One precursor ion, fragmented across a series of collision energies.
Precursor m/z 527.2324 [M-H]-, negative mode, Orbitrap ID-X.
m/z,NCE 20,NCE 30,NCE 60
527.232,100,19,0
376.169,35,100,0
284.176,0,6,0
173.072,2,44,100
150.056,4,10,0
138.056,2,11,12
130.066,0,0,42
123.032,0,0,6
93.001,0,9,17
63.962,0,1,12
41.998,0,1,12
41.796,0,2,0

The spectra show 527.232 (C27H35N4O5S-) as the strongest signal at low energy, with 173.072 (C10H9N2O-) taking its place at high energy.
{"fragments": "376.169 C19H26N3O3S-, 173.072 C10H9N2O-, 138.056 C7H8NO2-, 130.066 C9H8N-, 93.001 C2H5O2S-, 63.962 O2S-, 41.998 CNO-", "formula": "C27H36N4O5S", "class": "Indolecarboxylic acids and derivatives", "smiles": "CCS(=O)(=O)N1CCC(C(C)n2c(C)c(C(=O)NCc3c(OC)cc(C)[nH]c3=O)c3ccccc32)CC1"}
